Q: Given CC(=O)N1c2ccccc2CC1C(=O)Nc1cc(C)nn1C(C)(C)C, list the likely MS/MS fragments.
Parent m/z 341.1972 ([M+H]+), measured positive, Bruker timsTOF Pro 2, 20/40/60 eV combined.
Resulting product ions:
BEGIN PEAKS
91.055:5 C7H7+
98.072:5 C4H8N3+
118.066:100 C8H8N+
122.072:3 C6H8N3+
160.076:26 C10H10NO+
188.071:32 C11H10NO2+
243.125:2 C13H15N4O+
267.125:8 C15H15N4O+
285.135:18 C15H17N4O2+
END PEAKS
Collision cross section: 184.7
